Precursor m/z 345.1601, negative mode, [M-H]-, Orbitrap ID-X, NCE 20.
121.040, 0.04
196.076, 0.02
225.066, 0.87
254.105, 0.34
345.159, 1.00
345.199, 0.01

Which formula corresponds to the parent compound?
C22H22N2O2
Structure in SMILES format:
CCOc1ccc(C(Cc2ccccc2)NC(=O)c2ccncc2)cc1
Name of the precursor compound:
N-[1-(4-ethoxyphenyl)-2-phenylethyl]isonicotinamide
